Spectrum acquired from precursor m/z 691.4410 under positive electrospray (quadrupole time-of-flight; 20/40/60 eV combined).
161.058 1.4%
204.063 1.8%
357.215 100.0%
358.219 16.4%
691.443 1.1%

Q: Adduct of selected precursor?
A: [2M+Na]+
Q: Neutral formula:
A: C19H30N2O3
Q: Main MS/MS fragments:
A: 357.215 C19H30N2NaO3+
Q: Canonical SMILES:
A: O=C(NC(COC)c1ccc(C)o1)N1CCC(C2CCCC2)CC1
Q: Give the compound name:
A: 4-cyclopentyl-N-[2-methoxy-1-(5-methylfuran-2-yl)ethyl]piperidine-1-carboxamide
